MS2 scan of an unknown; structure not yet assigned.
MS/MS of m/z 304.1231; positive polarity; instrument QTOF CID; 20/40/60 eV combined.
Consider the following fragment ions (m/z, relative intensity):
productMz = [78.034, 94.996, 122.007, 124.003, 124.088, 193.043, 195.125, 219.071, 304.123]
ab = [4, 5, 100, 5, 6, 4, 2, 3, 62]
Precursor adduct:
[M+H]+
Exact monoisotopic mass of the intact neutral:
303.1154
What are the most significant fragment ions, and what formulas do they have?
193.043 C9H9N2OS+, 124.088 C6H10N3+, 122.007 C6H4NS+, 94.996 C5H3S+, 78.034 C5H4N+
To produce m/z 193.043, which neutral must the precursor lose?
C5H9N3
Identify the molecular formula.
C14H17N5OS
What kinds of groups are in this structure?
tertiary amine; nitrile; morpholine; thiophene
SMILES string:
N1(Cc2cc(C#N)cs2)CCOC(c2nncn2CC)C1
